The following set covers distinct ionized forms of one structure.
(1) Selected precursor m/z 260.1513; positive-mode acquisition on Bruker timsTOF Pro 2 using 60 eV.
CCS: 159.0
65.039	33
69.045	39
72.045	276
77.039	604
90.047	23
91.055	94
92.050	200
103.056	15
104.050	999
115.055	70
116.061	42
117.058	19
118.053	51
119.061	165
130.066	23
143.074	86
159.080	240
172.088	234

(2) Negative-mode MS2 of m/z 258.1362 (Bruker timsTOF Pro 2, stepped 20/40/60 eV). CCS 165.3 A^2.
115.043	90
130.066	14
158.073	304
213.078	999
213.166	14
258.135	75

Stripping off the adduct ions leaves 259.1440 from 260.1513 as [M+H]+, 259.1435 from 258.1362 as [M-H]-.
FORMULA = C13H17N5O
FRAGMENTS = from the [M-H]- precursor, 213.078 C11H9N4O-; 158.073 C9H8N3-
SMILES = CN(C)C(=O)NCCc1nc(-c2ccccc2)n[nH]1
NAME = 3,3-dimethyl-1-[2-(3-phenyl-1H-1,2,4-triazol-5-yl)ethyl]urea
